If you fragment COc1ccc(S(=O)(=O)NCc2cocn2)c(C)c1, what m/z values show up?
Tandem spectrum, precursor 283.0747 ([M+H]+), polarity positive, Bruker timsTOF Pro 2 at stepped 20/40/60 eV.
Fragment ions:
{"mz": [77.0392, 78.0467, 82.0293, 91.0547, 106.0417, 121.0652, 137.0602, 185.0271, 202.0535, 202.0868, 204.1027, 266.0479], "intensity": [0.25, 0.21, 0.05, 0.48, 0.07, 1.00, 0.23, 0.82, 0.04, 0.09, 0.08, 0.05], "ann": ["C6H5+", "C6H6+", "C4H4NO+", "C7H7+", "C7H6O+", "C8H9O+", "", "C8H9O3S+", "C8H12NO3S+", "", "", "C12H12NO4S+"]}
CCS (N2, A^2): 162.2
